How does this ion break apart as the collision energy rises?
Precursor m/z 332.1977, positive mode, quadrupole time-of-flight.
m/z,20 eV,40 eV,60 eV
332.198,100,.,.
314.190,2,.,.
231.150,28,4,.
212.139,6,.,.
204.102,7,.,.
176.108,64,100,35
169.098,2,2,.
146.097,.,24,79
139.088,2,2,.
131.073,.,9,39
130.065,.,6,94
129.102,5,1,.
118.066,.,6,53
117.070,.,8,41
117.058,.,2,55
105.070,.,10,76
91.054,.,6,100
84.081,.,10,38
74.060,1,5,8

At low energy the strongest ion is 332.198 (C18H26N3O3+), but at high energy 91.054 (C7H7+) outgrows it.
{"adduct": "[M+H]+", "fragments": "231.150 C14H19N2O+, 176.108 C11H14NO+, 146.097 C10H12N+, 131.073 C9H9N+, 130.065 C9H8N+, 118.066 C8H8N+, 117.070 C9H9+, 117.058 C8H7N+", "formula": "C18H25N3O3", "smiles": "C1CCNC(=O)C(NC(=O)CN2CCOC(c3ccccc3)C2)C1"}
